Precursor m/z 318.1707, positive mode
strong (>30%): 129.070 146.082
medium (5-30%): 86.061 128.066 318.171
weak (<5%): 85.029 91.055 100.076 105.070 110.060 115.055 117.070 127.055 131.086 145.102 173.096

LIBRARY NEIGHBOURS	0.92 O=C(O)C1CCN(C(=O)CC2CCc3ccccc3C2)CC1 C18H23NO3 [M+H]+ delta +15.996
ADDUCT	[M+H]+
FORMULA	C18H23NO4
SMILES	O=C(O)CC1CN(C(=O)CC2CCc3ccccc3C2)CCO1
INSTRUMENT	Bruker timsTOF Pro 2
COLLISION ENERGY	20/40/60 eV combined
CCS	173.5
